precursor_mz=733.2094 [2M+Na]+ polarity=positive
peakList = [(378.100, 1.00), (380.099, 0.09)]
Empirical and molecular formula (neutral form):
C17H17N5O2S
Which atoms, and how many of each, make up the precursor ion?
C34H34N10NaO4S2+
Elucidated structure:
CC(C(=O)Nc1ccccc1)S(=O)Cc1nnnn1-c1ccccc1
MS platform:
Bruker timsTOF Pro 2
Collision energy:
20 eV
CCS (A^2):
261.5
